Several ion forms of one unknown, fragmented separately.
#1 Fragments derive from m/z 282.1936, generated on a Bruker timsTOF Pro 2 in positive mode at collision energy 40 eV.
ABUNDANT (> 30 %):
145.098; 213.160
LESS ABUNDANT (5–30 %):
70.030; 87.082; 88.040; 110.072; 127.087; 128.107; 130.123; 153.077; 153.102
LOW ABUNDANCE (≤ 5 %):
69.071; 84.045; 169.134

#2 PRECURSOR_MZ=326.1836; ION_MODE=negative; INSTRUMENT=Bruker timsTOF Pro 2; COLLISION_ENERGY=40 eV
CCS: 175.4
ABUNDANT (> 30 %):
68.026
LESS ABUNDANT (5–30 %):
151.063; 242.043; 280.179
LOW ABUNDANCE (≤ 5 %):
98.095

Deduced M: 281.1863 from 282.1936 as [M+H]+, 281.1854 from 326.1836 as [M+HCOO]-.
- State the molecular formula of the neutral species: C13H23N5O2
- Assign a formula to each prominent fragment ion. from the [M+HCOO]- precursor, 280.179 C13H22N5O2-; 151.063 C6H7N4O-; 68.026 C2H2N3-
- Name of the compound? 2-ethyl-2-methyl-N-[1-(1H-1,2,4-triazol-1-yl)propan-2-yl]morpholine-4-carboxamide
- 2D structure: CCC1(C)CN(C(=O)NC(C)Cn2cncn2)CCO1
